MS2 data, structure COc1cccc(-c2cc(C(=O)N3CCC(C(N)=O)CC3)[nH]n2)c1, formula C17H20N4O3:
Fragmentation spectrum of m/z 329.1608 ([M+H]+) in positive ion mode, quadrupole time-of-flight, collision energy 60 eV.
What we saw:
77.038;15 = C6H5+
89.038;14 = C7H5+
91.055;33 = C7H7+
102.047;100
115.055;53
116.050;22
121.065;27
130.042;53 = C7H4N3+
145.066;88
146.061;64
158.048;15 = C9H6N2O+
173.071;11 = C10H9N2O+
186.042;13 = C10H6N2O2+
201.066;81 = C11H9N2O2+
